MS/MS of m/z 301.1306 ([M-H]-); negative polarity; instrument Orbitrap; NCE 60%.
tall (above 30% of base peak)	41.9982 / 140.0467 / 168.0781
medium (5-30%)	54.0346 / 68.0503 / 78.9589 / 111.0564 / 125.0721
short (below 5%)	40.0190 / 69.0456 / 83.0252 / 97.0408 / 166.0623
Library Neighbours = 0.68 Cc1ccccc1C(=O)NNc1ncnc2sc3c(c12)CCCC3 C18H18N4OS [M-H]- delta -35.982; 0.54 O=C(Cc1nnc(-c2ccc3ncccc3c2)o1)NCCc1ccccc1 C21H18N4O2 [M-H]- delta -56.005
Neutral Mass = 302.1379
Candidate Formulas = C15H18N4O3 (0.0 ppm), C14H26Cl2F2 (-0.3 ppm), C13H20F2N4S (+0.7 ppm); 16 CHNOPSFCl formulas within 5 ppm
Formula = C15H18N4O3
Smiles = C(=NN(CC)c1cc(=O)n(C)c(=O)[nH]1)c1ccc(OC)cc1
Name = 4-methoxybenzaldehyde ethyl(1-methyl-2,6-dioxo-1,2,3,6-tetrahydropyrimidin-4-yl)hydrazone
